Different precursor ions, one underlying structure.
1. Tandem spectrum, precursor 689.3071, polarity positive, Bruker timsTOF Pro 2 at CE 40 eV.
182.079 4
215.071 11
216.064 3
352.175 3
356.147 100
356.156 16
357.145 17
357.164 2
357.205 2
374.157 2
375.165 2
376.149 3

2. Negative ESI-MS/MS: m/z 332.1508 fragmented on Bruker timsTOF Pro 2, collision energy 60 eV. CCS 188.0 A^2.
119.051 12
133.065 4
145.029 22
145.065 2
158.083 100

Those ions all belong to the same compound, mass 333.1589 from 689.3071 as [2M+Na]+; 333.1581 from 332.1508 as [M-H]-.
Assigned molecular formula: C18H23NO5. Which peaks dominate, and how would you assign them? from the [2M+Na]+ precursor, 356.147 C18H23NNaO5+, 216.064 C10H11NNaO3+, 215.071 C13H11O3+, 182.079 C7H13NNaO3+. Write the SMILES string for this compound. c12ccc(CC(=O)N(CC(=O)O)C3CCOCC3)cc1CCCO2. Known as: 2-[2-(3,4-dihydro-2H-1-benzopyran-6-yl)-N-(oxan-4-yl)acetamido]acetic acid.
